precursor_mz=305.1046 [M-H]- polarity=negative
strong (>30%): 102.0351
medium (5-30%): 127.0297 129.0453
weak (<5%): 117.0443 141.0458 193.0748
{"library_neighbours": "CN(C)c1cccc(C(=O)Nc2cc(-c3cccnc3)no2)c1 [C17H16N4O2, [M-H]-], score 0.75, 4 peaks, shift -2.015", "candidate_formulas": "C9H16ClFN8O (-0.3 ppm), C17H14N4O2 (+0.7 ppm), C11H19ClF4N2O (-1.1 ppm), C11H21F3O4S (+2.0 ppm), C9H18F4N4OS (-6.1 ppm); 46 CHNOPSFCl formulas within 10 ppm", "formula": "C17H14N4O2", "smiles": "C(N)(=O)C(NC(=O)c1cnc2ccccc2n1)c1ccccc1", "instrument": "Bruker timsTOF Pro 2", "collision_energy": "60 eV", "ccs": "176.6"}
